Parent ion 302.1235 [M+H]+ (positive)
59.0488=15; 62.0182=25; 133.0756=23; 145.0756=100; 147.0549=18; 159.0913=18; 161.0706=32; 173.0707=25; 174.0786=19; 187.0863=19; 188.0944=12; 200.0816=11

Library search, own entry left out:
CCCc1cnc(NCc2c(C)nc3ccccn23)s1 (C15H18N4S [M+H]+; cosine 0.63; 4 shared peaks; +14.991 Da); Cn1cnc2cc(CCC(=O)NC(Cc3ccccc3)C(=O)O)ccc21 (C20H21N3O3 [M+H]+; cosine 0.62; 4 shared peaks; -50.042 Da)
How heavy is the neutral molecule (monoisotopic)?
301.1175
Molecular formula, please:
C14H15N5O3
Can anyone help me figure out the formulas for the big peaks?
59.0488 C3H7O+
Which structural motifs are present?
amide; methoxy; benzene ring
Structural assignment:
COCCNC(=O)c1nnn2c1c(=O)[nH]c1cc(C)ccc12
What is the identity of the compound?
N-(2-METHOXYETHYL)-7-METHYL-4-OXO-4H,5H-[1,2,3]TRIAZOLO[1,5-A]QUINOXALINE-3-CARBOXAMIDE
Which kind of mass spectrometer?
Orbitrap ID-X
Collision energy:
NCE 60
